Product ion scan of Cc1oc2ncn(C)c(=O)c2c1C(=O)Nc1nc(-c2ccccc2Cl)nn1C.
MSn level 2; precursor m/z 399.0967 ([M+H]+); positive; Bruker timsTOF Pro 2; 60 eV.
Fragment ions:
  80.0143,6
  122.0246,14
  138.0113,4
  150.0194,43
  167.0382,3
  188.0463,11 [C9H6N3O2+]
  190.0616,2 [C9H8N3O2+]
  191.0459,100 [C9H7N2O3+]
  209.0593,18
